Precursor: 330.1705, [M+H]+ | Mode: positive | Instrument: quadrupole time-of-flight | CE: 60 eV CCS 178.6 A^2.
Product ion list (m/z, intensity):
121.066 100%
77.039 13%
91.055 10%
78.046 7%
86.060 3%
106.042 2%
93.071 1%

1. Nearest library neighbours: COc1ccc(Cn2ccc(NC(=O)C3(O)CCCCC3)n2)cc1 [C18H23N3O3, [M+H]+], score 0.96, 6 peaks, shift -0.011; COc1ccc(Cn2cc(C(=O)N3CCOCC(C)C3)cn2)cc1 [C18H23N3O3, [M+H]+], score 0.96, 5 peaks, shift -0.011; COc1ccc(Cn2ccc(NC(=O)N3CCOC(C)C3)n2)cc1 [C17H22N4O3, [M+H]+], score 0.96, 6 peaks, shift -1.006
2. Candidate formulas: C19H23NO4 (+1.6 ppm), C9H21F2N7O4 (+2.8 ppm), C12H28FN3O2S2 (+7.7 ppm); 36 CHNOPSFCl formulas within 10 ppm
3. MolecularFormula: C19H23NO4
4. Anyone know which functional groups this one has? amide, methoxy, benzene ring, morpholine, furan
5. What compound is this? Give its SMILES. COc1ccc(CCC(=O)N2CCOCC2c2ccc(C)o2)cc1
